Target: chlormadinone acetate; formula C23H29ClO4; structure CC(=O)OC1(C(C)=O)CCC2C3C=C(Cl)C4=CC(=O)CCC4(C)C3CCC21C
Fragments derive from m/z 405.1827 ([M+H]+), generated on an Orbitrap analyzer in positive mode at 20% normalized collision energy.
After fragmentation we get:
+++ over 30%: 345.162 [C21H26ClO2+], 310.216, 309.185 [C21H25O2+], 301.135 [C19H22ClO+], 267.173 | ++ 5 to 30%: 303.151 [C19H24ClO+]
